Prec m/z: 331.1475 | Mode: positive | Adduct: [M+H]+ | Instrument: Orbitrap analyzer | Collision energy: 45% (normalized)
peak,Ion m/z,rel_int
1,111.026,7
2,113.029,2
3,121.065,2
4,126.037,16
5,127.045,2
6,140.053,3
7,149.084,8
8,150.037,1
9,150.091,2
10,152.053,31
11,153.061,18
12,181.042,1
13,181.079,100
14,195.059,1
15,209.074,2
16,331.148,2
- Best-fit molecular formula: C18H22N2O2S
- Structural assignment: c1c(C)cccc1OCC(=O)N(C)C1CCCc2nc(C)sc21
